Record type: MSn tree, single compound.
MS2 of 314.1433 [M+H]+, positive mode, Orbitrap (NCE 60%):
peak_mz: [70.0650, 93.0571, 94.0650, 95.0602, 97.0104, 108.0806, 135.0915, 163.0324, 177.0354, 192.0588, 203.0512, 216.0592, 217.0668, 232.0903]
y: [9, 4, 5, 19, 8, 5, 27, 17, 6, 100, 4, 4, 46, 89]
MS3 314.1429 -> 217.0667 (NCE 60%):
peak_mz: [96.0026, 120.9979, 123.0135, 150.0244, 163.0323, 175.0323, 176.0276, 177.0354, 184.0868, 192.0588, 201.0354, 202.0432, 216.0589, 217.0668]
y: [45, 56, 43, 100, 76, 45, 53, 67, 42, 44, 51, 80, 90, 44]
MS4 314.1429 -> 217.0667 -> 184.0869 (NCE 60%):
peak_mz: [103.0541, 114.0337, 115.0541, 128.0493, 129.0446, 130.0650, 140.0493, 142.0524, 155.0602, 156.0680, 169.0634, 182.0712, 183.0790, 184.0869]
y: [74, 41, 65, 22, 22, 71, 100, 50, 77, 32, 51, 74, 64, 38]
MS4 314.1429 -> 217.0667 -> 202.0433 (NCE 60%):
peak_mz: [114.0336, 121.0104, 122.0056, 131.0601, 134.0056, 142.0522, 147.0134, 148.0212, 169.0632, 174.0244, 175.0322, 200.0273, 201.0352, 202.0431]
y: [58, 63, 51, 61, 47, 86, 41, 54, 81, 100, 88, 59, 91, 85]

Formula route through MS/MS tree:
C16H20N5S+ -(C5H9N2)-> C11H11N3S+ -(HS)-> C11H10N3+
C16H20N5S+ -(C5H9N2)-> C11H11N3S+ -(CH3)-> C10H8N3S+
FORMULA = C16H19N5S
SMILES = CCc1cc2c(N3CC(Cn4cc(C)cn4)C3)ncnc2s1
NAME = 1-[(1-{6-ethylthieno[2,3-d]pyrimidin-4-yl}azetidin-3-yl)methyl]-4-methyl-1H-pyrazole
